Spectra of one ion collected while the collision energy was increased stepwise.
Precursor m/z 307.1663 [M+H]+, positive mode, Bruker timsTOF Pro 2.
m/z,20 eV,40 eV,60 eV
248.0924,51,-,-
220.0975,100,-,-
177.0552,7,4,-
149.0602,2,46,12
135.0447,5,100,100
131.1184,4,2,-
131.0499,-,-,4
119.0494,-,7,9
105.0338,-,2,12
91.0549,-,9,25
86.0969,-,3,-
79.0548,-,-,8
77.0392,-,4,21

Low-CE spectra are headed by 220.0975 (C12H14NO3+); high-CE spectra are headed by 135.0447 (C8H7O2+).
formula	C16H22N2O4
smiles	CCN(C)C(=O)C(C)NC(=O)CCc1cccc2c1OCO2
